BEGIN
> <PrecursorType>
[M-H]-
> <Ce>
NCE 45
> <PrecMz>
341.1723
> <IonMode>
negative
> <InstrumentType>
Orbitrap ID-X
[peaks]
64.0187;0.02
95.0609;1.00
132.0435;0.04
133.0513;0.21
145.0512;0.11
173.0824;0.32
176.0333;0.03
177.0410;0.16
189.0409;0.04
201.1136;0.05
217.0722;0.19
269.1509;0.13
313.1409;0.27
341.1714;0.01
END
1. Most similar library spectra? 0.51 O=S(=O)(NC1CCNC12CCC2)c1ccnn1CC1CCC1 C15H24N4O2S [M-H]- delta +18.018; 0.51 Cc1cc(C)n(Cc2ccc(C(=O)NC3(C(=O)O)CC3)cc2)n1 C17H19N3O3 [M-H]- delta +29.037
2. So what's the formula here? C17H22N6O2
3. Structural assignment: n1c(C)cc(C)n1CCCNc1nc2cc(C(=O)O)cnc2n1CC
